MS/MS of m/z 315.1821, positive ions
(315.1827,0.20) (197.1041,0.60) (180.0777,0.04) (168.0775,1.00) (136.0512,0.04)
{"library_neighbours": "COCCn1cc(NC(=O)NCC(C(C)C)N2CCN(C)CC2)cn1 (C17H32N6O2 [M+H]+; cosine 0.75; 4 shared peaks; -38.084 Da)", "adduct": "[M+H]+", "neutral_mass": "314.1743", "candidate_formulas": "C17H22N4O2 (+1.7 ppm), C13H27FO7 (+2.4 ppm), C16H27ClN2O2 (-4.1 ppm); 28 CHNOPSFCl formulas within 10 ppm", "formula": "C17H22N4O2", "precursor_ion": "C17H23N4O2+", "smiles": "COCCn1cc(NC(=O)N2CC(C)C2c2ccccc2)cn1", "name": "N-[1-(2-methoxyethyl)-1H-pyrazol-4-yl]-3-methyl-2-phenylazetidine-1-carboxamide", "instrument": "Bruker timsTOF Pro 2", "collision_energy": "20 eV", "ccs": "181.2"}
